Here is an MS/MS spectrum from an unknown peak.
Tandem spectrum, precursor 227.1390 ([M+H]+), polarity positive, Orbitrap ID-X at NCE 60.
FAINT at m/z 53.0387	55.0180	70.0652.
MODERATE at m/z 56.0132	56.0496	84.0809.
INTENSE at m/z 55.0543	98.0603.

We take [M+H]+, so the intact neutral weighs 227.1390 - 1.0073 = 226.1317 Da.
Candidates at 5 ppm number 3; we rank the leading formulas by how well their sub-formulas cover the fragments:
C11H18N2O3 -0.1 ppm, 100%
C9H20F2N2S +0.9 ppm, 65%
C6H19ClN6O +3.7 ppm, 0%
Note: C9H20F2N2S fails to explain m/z 98.0603, but C11H18N2O3 accounts for it as C5H8NO+.
C11H18N2O3 (-0.1 ppm, RDBE 4) gives the best fit to the product ions.
Product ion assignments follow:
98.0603 C5H8NO+, loss of C6H11NO2
84.0809 C5H10N+, loss of C6H9NO3; tetrahydropyridinium (piperidine type)
56.0496 C3H6N+, loss of C8H13NO3
56.0132 C2H2NO+, loss of C9H17NO2
55.0543 C4H7+, loss of C7H12N2O3
Which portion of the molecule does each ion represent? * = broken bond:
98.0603 *C(=O)N1CCCC1
84.0809 *C1CCCN(*)C1
55.0543 *CCCC*
Name: 1-(pyrrolidine-1-carbonyl)piperidine-3-carboxylic acid; Formula: C11H18N2O3; SMILES: O=C(O)C1CCCN(C(=O)N2CCCC2)C1
